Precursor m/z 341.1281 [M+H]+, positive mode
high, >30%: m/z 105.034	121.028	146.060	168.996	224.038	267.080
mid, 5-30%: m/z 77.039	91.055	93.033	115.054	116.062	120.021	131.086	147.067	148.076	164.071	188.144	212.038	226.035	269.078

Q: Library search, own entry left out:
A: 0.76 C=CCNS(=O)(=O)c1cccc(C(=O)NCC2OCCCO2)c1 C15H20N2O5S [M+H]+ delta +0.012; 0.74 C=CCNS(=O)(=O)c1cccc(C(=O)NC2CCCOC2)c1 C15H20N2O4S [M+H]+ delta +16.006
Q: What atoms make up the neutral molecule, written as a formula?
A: C14H20N4O4S
Q: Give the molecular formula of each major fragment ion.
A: 224.038 C10H10NO3S+, 168.996 C7H5O3S+, 105.034 C7H5O+
Q: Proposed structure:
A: C=CCNS(=O)(=O)c1cccc(C(=O)NCCNC(=O)NC)c1
Q: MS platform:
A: Bruker timsTOF Pro 2
Q: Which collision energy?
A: 40 eV
Q: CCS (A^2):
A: 187.5
